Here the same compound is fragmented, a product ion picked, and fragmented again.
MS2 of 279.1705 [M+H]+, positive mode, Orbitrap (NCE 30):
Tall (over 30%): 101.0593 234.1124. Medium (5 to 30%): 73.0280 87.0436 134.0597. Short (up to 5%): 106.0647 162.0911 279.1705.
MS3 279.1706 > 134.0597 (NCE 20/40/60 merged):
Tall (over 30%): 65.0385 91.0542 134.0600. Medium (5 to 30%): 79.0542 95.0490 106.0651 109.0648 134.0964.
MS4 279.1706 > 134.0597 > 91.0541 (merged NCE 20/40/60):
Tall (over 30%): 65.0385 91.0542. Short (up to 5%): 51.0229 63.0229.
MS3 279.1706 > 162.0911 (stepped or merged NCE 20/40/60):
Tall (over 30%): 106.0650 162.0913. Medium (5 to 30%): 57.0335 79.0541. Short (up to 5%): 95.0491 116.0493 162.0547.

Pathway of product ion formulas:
C15H23N2O3+ -(C7H15NO2)-> C8H8NO+ -(CHNO)-> C7H7+
C15H23N2O3+ -(C5H11NO2)-> C10H12NO+
Formula: C15H22N2O3
Smiles: CCNCc1ccccc1NC(=O)C1OCCOC1C
